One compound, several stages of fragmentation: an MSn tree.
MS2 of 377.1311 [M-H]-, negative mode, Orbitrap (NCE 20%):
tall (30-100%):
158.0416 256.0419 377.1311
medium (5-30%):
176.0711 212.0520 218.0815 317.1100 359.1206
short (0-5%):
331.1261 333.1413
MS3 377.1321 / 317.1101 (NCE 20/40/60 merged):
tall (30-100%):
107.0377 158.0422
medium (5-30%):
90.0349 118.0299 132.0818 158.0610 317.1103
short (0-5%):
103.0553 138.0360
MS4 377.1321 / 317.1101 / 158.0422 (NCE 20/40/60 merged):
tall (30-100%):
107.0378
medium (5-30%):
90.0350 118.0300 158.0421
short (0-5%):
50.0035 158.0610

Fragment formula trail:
C19H19F2N2O4-, minus C2H4O2 gives C17H15F2N2O2-, minus C10H9NO gives C7H6F2NO-
Formula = C19H20F2N2O4
Smiles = O=C(CC(NCCc1ccccc1)C(=O)O)Nc1ccc(OC(F)F)cc1
